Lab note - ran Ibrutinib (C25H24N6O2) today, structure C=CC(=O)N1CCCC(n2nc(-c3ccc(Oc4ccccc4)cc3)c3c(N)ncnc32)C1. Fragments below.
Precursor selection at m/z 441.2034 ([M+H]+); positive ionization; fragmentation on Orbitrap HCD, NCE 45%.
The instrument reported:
55.018	5	C3H3O+
84.044	3	C4H6NO+
84.080	93	C5H10N+
138.091	100	C8H12NO+
304.120	41	C17H14N5O+
